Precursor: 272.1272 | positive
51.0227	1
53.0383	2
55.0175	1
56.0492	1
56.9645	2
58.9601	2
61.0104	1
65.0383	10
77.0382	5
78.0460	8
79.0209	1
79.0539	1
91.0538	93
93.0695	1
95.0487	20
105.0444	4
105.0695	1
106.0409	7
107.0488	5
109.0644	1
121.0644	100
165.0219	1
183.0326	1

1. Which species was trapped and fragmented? [M+H]+
2. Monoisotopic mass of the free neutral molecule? 271.1208
3. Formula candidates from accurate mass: C11H17F4NO2 (+1.4 ppm), C14H19F2NS (-2.6 ppm), C16H17NO3 (-3.4 ppm), C10H22ClNO5 (+4.7 ppm); 11 CHNOPSFCl formulas within 5 ppm
4. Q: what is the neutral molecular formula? C16H17NO3
5. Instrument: Orbitrap ID-X
6. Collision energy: NCE 60
